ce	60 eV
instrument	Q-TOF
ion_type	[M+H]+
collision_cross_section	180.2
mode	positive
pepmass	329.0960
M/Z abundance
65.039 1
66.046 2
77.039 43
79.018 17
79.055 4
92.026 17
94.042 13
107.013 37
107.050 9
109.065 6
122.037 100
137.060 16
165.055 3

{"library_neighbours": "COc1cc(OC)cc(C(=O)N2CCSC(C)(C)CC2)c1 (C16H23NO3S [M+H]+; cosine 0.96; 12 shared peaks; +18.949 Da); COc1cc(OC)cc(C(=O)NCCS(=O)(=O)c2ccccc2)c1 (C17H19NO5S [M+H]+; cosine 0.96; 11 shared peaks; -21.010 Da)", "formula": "C17H16N2O3S", "fragments": "122.037 C7H6O2+, 92.026 C6H4O+, 77.039 C6H5+", "diagnostic_ions": "77.039 = phenyl", "rdbe": "11", "smiles": "COc1cc(OC)cc(C(=O)Nc2nc3ccc(C)cc3s2)c1"}
